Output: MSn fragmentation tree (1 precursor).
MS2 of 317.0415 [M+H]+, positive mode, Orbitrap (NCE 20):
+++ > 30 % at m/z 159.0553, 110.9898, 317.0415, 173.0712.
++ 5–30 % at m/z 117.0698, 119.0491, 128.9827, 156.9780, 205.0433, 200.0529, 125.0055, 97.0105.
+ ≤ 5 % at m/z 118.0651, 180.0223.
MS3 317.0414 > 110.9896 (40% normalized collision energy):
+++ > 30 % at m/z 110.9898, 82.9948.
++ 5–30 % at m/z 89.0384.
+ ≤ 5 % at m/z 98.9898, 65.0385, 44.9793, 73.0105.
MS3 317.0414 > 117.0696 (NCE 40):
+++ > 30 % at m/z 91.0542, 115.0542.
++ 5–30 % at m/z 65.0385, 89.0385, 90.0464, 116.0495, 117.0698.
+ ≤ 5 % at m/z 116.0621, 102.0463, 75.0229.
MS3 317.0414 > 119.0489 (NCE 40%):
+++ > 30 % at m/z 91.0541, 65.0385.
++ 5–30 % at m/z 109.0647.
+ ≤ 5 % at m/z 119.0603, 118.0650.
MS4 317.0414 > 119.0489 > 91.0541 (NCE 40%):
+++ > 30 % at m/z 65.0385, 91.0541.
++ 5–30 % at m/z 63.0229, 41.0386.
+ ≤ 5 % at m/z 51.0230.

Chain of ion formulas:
C15H13N2O2S2+ -(C10H10N2OS)-> C5H3OS+
Neutral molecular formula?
C15H12N2O2S2
Structure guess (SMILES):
Cc1cccc(-c2nnc(SCC(=O)c3cccs3)o2)c1
